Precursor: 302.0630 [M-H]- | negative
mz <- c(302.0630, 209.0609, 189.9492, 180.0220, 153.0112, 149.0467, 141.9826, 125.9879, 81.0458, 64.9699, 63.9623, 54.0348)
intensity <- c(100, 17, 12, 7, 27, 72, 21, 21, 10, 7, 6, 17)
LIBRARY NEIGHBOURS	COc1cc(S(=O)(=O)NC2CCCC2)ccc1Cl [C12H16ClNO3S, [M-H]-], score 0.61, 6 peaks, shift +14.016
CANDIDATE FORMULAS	C11H12ClF2N5O (+1.4 ppm), C13H18ClNO3S (+2.3 ppm), C9H11F2N7OS (-3.7 ppm); 26 CHNOPSFCl formulas within 5 ppm
FORMULA	C13H18ClNO3S
FRAGMENTS	189.9492 C6H3ClO3S-; 153.0112 C8H6ClO-; 125.9879 C6H3ClO-; 64.9699 HO2S-; 63.9623 O2S-; 54.0348 C3H4N-
SMILES	O=S(=O)(NC1CCCC1)c1ccc(Cl)c(OCC)c1
NAME	4-chloro-N-cyclopentyl-3-ethoxybenzenesulfonamide
INSTRUMENT	Orbitrap ID-X, MSn scans merged into one pseudo-MS2
COLLISION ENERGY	NCE 20/40/45/60 merged
